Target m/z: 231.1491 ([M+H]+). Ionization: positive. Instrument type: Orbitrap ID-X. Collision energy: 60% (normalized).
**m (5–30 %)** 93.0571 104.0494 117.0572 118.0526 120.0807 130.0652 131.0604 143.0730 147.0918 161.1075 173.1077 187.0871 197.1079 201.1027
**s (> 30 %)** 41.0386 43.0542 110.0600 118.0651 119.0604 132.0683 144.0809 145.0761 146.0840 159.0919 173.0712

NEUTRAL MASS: 230.1419
FRAGMENTS: 145.0761 C9H9N2+; 119.0604 C7H7N2+; 43.0542 C3H7+
FORMULA: C14H18N2O
RDBE: 7
GROUPS: ketone; pyridine; pyrazole
SMILES: CC(C)C(=O)c1c(C(C)C)nn2ccccc12
NAME: ibudilast
